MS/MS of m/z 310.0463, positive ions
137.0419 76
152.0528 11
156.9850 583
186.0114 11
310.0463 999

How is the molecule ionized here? [M+H]+
What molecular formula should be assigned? C15H13ClFNOS
Fragment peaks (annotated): 156.9850 C7H3ClFO+; 137.0419 C8H9S+
Anyone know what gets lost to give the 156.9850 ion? C8H11NS
Propose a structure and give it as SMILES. O=C(c1ccc(F)cc1Cl)N1CCC(c2cccs2)C1
Which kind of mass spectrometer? Orbitrap ID-X
CE: NCE 20%
